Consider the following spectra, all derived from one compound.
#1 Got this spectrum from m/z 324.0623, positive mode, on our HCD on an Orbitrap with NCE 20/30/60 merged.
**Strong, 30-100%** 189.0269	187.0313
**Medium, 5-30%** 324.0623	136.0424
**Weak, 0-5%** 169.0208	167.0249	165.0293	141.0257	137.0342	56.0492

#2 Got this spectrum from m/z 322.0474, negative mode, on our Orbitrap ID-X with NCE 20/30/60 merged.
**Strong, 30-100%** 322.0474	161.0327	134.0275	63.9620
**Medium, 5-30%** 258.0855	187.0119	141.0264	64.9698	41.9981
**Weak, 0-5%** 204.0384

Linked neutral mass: 323.0550 from 324.0623 as [M+H]+, 323.0547 from 322.0474 as [M-H]-
Question: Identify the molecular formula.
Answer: C11H12F3N3O3S
Question: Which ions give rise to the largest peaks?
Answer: from the [M+H]+ precursor, 189.0269 C7H4F3N2O+, 169.0208 C7H3F2N2O+, 141.0257 C6H3F2N2+, 136.0424 C4H10NO2S+, 56.0492 C3H6N+
Question: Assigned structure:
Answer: O=C(Nc1ccc(C(F)(F)F)nc1)N1CCS(=O)(=O)CC1
